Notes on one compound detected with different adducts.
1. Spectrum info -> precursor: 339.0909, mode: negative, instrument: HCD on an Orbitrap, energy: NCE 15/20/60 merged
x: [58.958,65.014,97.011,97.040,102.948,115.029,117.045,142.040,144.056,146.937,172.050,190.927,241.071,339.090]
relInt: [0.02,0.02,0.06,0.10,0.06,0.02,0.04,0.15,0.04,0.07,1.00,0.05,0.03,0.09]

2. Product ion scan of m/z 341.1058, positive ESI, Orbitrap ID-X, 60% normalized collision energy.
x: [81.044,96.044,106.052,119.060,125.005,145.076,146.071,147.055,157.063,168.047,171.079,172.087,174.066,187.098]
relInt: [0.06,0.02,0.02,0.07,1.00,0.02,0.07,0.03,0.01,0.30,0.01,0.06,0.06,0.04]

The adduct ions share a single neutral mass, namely 340.0982 from 339.0909 as [M-H]-, 340.0985 from 341.1058 as [M+H]+.
Composition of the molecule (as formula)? C17H16N4O2S. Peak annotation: from the [M-H]- precursor, 172.050 C9H6N3O-; 144.056 C8H6N3-; 142.040 C8H4N3-; 117.045 C7H5N2-; 97.011 C5H5S-. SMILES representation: Cc1csc(C(=O)NCCn2ccn3nc(-c4ccco4)cc23)c1.
